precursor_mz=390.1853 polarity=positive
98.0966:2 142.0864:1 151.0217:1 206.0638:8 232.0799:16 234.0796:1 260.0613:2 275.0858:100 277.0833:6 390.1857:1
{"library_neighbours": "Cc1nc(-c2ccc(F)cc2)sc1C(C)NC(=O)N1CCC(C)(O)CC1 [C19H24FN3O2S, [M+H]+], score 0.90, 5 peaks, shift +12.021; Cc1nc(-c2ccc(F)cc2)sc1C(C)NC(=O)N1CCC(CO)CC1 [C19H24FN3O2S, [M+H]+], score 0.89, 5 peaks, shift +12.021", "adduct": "[M+H]+", "formula": "C20H27N3O3S", "fragments": "275.0858 C14H15N2O2S+; 232.0799 C13H14NOS+; 206.0638 C11H12NOS+", "smiles": "COc1ccc(-c2nc(C)c(C(C)NC(=O)N3CCC(C)(O)CC3)s2)cc1", "instrument": "Bruker timsTOF Pro 2", "collision_energy": "40 eV", "ccs": "203.6"}
